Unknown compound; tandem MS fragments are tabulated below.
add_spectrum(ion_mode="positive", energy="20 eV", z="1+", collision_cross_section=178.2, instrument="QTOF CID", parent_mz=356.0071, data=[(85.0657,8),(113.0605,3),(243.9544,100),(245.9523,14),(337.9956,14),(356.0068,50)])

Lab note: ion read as [M+H]+, so M = 356.0071 - 1.0073 = 354.9998 Da.
The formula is C13H14BrN3O2S (+2.3 ppm, RDBE 8).
Explaining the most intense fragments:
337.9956 C13H13BrN3OS+, loss of water (H2O)
243.9544 C7H7BrN3S+, loss of C6H8O2
113.0605 C6H9O2+, loss of C7H6BrN3S
85.0657 C5H9O+, loss of C8H6BrN3OS
Cleaved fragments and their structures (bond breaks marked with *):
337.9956 *CCC(CC*)C(=O)Nc1cc(-c2ccc(Br)s2)n[nH]1
243.9544 *Nc1cc(-c2ccc(Br)s2)n[nH]1
113.0605 *C(=O)C1CCOCC1
85.0657 *C1CCOCC1
The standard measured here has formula C13H14BrN3O2S and structure O=C(Nc1cc(-c2ccc(Br)s2)n[nH]1)C1CCOCC1.
